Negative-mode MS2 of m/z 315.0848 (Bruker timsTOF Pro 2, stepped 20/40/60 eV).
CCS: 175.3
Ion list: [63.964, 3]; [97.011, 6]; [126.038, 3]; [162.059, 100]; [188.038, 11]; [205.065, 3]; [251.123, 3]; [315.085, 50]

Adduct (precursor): [M-H]-
Empirical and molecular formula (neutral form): C13H20N2O3S2
Connectivity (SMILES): C1(CNC(=O)NCc2sccc2C)CCS(=O)(=O)CC1
